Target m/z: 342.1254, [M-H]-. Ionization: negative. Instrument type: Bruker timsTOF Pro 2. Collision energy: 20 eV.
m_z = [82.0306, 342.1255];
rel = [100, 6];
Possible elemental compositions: C18H18FN3O3 (-1.6 ppm), C21H17N3O2 (+1.7 ppm), C19H22NO3P (-3.1 ppm), C12H20F3N3O5 (-8.2 ppm); 59 CHNOPSFCl formulas within 10 ppm
What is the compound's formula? C21H17N3O2
Structure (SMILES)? Cc1cc(CNC(=O)c2cc(-c3ccccc3)nc3ccccc23)no1
Identify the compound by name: N-[(5-methyl-1,2-oxazol-3-yl)methyl]-2-phenylquinoline-4-carboxamide
